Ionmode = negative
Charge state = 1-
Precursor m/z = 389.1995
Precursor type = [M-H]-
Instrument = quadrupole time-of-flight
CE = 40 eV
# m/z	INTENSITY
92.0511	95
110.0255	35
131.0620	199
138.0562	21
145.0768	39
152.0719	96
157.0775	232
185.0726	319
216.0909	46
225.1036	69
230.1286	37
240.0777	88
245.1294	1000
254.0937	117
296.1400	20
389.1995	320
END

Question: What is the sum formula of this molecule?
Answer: C23H26N4O2
Question: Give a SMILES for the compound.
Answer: N1(c2ccccc2)CCC(N(CC)C(=O)CCc2nc3c(C)cccc3[nH]2)C1=O
